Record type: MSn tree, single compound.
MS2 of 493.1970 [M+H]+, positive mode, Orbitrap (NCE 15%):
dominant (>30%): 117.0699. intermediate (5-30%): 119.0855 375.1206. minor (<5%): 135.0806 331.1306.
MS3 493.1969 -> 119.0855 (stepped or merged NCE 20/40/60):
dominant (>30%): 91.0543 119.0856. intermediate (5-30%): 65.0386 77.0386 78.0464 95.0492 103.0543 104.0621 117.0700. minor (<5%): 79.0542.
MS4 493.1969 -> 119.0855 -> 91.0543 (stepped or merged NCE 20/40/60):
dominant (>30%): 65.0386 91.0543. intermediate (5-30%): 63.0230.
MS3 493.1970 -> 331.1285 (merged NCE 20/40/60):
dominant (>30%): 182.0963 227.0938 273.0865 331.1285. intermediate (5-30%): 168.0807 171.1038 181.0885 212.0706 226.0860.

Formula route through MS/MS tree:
C27H29N2O7+ -(C18H18N2O7)-> C9H11+ -(C2H4)-> C7H7+
C27H29N2O7+ -(C10H10O2)-> C17H19N2O5+
Molecular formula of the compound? C27H28N2O7. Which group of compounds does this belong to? Organoheterocyclic compounds > Pyridines and derivatives > Hydropyridines. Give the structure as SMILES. COCCOC(=O)C1=C(C)NC(C)=C(C(=O)OCC=Cc2ccccc2)C1c1cccc([N+](=O)[O-])c1. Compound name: cilnidipine.
